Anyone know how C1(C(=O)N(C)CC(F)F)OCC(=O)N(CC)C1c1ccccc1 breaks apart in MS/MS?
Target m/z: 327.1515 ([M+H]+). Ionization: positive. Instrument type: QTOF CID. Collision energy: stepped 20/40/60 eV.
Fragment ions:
65.020 7 C2H3F2+
74.040 17 C3H5FN+
86.060 19 C4H8NO+
91.055 7 C7H7+
114.055 35 C5H8NO2+
122.042 100 C4H6F2NO+
134.097 22 C9H12N+
158.097 10
174.092 9
204.103 14
232.097 49 C13H14NO3+
327.152 24 C16H21F2N2O3+
Ion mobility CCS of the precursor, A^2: 171.4
